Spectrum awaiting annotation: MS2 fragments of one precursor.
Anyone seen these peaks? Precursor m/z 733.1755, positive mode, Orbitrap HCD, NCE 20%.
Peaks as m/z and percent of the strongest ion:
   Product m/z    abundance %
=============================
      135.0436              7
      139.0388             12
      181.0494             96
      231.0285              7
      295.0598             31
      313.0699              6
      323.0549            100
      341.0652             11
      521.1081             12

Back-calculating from [M+H]+, 733.1755 - 1.0073 yields a neutral mass of 732.1682 Da.
Note: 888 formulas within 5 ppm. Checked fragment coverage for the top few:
C28H29ClF4N8O9 0.0 ppm, 100%
C40H22F2N8O5 +0.1 ppm, 100%
C37H32O16 -1.1 ppm, 100%
Tie-break: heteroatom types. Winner C37H32O16 (-1.1 ppm, RDBE 22); runner-up C40H22F2N8O5 needs more element kinds.
Fragments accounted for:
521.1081 C27H21O11+, loss of C10H12O5
323.0549 C18H11O6+, loss of C19H22O10
295.0598 C17H11O5+, loss of C20H22O11
181.0494 C9H9O4+, loss of C28H24O12
139.0388 C7H7O3+, loss of C30H26O13
For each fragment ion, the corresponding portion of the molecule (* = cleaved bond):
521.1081 *C(=O)C1c2c(C=CC(=O)OC(Cc3ccc(O)c(O)c3)C(=O)O)ccc(O)c2OC1c1ccc(O)c(O)c1
323.0549 *C(=O)C=Cc1ccc(O)c2c1C(C(*)=O)C(c1ccc(O)c(O)c1)O2
181.0494 *C(Cc1ccc(O)c(O)c1)C(=O)O
139.0388 *OC(*)c1ccc(O)c(O)c1
What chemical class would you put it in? Phenylpropanoids and polyketides / 2-arylbenzofuran flavonoids
The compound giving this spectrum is 9''-Methyl salvianolate B, C37H32O16, SMILES c1cc(O)c(O)cc1CC(OC(=O)C1c2c(C=CC(=O)OC(Cc3ccc(O)c(O)c3)C(=O)O)ccc(O)c2OC1c1ccc(O)c(O)c1)C(=O)OC.
